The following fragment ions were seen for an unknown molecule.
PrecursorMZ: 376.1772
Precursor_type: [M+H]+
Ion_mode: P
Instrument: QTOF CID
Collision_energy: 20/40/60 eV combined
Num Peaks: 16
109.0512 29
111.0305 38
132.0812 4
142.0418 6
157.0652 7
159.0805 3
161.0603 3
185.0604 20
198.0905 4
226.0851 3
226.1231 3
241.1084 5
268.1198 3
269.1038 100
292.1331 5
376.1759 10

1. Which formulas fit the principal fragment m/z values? 269.1038 C14H13N4O2+; 185.0604 C12H9O2+; 157.0652 C11H9O+
2. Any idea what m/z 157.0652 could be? C11H9O+
3. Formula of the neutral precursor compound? C21H21N5O2
4. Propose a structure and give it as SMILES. COc1ccc(C2C(C(=O)Nc3ccccc3C)=C(C)Nc3ncnn32)cc1
